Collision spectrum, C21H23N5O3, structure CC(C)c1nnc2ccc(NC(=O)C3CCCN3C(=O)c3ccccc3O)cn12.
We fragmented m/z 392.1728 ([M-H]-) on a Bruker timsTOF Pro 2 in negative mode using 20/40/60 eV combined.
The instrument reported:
144.0454, 5
172.0771, 15
175.0993, 91
190.0870, 3
216.0665, 3
272.1524, 100
295.1203, 4
392.1734, 75
Ion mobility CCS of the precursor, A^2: 198.7
